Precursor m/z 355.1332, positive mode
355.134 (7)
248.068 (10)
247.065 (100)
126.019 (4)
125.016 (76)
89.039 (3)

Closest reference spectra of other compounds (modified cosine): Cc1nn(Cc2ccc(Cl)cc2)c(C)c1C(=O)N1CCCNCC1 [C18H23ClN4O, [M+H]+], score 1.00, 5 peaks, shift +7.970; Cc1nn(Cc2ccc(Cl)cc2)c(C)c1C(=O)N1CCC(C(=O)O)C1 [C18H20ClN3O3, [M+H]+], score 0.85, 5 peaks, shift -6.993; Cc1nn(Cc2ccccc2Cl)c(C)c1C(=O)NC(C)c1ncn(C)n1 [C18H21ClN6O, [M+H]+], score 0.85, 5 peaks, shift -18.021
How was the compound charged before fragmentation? [M+H]+
Q: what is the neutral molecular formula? C19H19ClN4O
Determine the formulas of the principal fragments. 247.065 C13H12ClN2O+; 125.016 C7H6Cl+
Substructure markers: 125.016 = chlorobenzyl
Does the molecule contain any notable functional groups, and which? amide, benzene ring, pyridine, pyrazole, aryl chloride
Elucidated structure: Cc1nn(Cc2ccccc2Cl)c(C)c1C(=O)NCc1ccccn1
Instrument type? Bruker timsTOF Pro 2
Which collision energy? stepped 20/40/60 eV
CCS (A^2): 188.1
